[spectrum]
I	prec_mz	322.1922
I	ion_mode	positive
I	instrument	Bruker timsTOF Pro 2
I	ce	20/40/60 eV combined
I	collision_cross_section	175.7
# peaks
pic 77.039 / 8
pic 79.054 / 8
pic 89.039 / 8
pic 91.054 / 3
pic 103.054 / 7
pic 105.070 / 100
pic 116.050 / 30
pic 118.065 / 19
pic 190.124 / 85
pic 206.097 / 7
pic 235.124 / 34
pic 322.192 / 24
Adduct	[M+H]+
Formula	C20H23N3O
Smiles	c1cccc(CNCc2cccc(C#N)c2)c1CN1CCOCC1
